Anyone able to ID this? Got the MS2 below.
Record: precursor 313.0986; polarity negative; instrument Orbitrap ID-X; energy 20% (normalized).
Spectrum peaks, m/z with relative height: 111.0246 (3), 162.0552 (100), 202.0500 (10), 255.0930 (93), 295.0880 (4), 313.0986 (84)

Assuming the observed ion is [M-H]-, M is 313.0986 + 1.0073 = 314.1059 Da.
Against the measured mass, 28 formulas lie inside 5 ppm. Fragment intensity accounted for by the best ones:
C12H16ClFN6O +0.2 ppm, 100%
C17H15FN2O3 -2.5 ppm, 100%
C8H17F2N6O3P -2.9 ppm, 100%
Rather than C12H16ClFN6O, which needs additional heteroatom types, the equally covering C17H15FN2O3 is selected (-2.5 ppm, RDBE 11).
Fragment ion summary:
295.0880 C17H12FN2O2-, loss of water (H2O)
255.0930 C15H12FN2O-, loss of C2H2O2
202.0500 C11H8NO3-, loss of C6H6FN
162.0552 C9H8NO2-, loss of C8H6FNO
Our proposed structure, Fc1ccc(NC(=O)COc2cccc3c2CCNC3=O)cc1, matches the formula C17H15FN2O3.
